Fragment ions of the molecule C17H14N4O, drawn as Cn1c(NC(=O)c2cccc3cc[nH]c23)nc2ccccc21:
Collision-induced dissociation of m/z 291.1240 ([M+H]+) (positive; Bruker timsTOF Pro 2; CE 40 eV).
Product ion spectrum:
174.0670 0.05 <C9H8N3O+>
148.0876 0.88 <C8H10N3+>
144.0452 1.00 <C9H6NO+>
134.0622 0.02
133.0641 0.06
116.0501 0.91 <C8H6N+>
89.0394 0.06
